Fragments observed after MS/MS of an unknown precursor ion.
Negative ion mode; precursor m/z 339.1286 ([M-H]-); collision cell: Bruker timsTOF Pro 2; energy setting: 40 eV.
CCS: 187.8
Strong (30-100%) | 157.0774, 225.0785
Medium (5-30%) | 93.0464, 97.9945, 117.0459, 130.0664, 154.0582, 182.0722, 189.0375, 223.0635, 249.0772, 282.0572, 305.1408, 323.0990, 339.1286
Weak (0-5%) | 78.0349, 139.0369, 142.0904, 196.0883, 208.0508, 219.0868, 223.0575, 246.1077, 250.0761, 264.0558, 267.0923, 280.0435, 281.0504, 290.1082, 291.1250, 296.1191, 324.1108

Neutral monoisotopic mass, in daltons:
340.1358
Molecular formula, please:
C18H20N4OS
Structure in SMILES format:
c1ccc(C(=O)Nc2ncc(C(C)(C)C)s2)n1Cc1ccncc1
